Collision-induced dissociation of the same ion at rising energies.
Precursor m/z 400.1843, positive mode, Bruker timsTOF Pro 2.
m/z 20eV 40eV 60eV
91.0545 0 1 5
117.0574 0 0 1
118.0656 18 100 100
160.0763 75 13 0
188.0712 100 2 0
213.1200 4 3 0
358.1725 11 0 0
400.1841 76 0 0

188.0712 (C11H10NO2+) is most intense at low collision energy but is overtaken by 118.0656 (C8H8N+) at high collision energy.
So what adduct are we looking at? [M+H]+
What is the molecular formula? C22H23F2N3O2
Structural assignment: c1(F)ccc(N2CCCN(C(=O)C3Cc4ccccc4N3C(C)=O)CC2)cc1F
Compound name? 1-[(2S)-2-[4-(3,4-difluorophenyl)-1,4-diazepane-1-carbonyl]-2,3-dihydro-1H-indol-1-yl]ethan-1-one
